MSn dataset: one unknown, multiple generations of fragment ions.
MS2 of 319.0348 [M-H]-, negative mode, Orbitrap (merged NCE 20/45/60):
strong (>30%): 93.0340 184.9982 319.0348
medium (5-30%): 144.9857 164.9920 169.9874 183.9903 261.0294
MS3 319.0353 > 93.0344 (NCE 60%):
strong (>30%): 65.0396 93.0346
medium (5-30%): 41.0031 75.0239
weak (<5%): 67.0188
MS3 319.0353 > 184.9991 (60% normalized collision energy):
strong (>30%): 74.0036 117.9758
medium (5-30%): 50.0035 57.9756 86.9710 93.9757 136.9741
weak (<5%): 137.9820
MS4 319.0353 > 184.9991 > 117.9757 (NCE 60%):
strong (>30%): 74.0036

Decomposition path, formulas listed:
C15H9F2N2O2S- -(C9H4F2N2OS)-> C6H5O-
C15H9F2N2O2S- -(C8H6O2)-> C7H3F2N2S-
Question: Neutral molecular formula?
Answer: C15H10F2N2O2S
Question: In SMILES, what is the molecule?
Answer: c1ccccc1OCC(=O)Nc1nc2c(F)cc(F)cc2s1
